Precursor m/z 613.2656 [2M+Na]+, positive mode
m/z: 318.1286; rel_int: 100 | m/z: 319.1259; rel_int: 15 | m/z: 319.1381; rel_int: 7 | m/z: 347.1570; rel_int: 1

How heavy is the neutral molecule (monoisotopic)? 295.1384. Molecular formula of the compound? C16H19F2NO2. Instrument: Bruker timsTOF Pro 2. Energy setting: 20 eV. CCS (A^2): 238.0.
